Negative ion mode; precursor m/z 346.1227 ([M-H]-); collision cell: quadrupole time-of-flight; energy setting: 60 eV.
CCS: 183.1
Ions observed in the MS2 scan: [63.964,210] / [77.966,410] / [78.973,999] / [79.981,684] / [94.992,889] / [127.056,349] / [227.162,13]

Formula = C17H21N3O3S
Rdbe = 9
Smiles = O=C(c1cccc2ccccc12)N1CCCC(CNS(N)(=O)=O)C1
